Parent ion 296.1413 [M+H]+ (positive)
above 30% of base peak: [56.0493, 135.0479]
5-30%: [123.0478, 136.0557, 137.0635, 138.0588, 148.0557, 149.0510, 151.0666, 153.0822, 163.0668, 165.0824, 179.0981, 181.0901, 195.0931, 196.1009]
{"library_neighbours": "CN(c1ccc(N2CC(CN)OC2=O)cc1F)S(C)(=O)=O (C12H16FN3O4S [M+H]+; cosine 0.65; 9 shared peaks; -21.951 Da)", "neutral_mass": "295.1332", "candidate_formulas": "C16H22ClNO2 (+0.4 ppm), C14H18FN3O3 (+2.7 ppm), C12H23FNO4P (-2.9 ppm), C10H17N9S (+4.3 ppm); 11 CHNOPSFCl formulas within 5 ppm", "formula": "C14H18FN3O3", "precursor_ion": "C14H19FN3O3+", "smiles": "c1(N2CC(CN)OC2=O)ccc(N2CCOCC2)c(F)c1", "instrument": "Orbitrap ID-X", "collision_energy": "NCE 60"}
